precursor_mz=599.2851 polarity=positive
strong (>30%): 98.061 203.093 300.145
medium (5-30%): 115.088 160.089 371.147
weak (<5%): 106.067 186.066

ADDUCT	[2M+H]+
FORMULA	C15H17N5O2
PRECURSOR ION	C30H35N10O4+
FRAGMENTS	300.145 C15H18N5O2+, 203.093 C10H11N4O+, 186.066 C10H8N3O+, 160.089 C9H10N3+, 115.088 C5H11N2O+, 98.061 C5H8NO+
NAME	3-(1-methyl-5-oxopyrrolidin-3-yl)-1-(1-phenyl-1H-pyrazol-4-yl)urea
SMILES	CN1CC(NC(=O)Nc2cnn(-c3ccccc3)c2)CC1=O
INSTRUMENT	Bruker timsTOF Pro 2
COLLISION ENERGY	40 eV
CCS	238.4
